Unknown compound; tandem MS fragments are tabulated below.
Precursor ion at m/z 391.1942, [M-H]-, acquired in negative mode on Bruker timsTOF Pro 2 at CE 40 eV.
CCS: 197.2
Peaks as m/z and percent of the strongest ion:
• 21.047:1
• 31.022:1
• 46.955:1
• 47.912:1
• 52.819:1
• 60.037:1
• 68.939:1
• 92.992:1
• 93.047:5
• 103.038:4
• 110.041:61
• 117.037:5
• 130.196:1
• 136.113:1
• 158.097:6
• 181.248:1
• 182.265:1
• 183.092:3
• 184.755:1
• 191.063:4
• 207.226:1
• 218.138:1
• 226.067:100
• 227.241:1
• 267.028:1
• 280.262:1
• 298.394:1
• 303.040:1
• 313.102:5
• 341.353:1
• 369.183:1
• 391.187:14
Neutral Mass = 392.2012
Precursor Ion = C23H24FN4O-
Fragments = 191.063 C10H8FN2O-; 158.097 C11H12N-; 110.041 C6H5FN-
Formula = C23H25FN4O
Rdbe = 13
Smiles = N1(C(C(=O)Nc2ccc(F)cc2)c2ccccc2)CCC(Cc2cnn(C)c2)C1
Name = N-(4-fluorophenyl)-2-{3-[(1-methyl-1H-pyrazol-4-yl)methyl]pyrrolidin-1-yl}-2-phenylacetamide
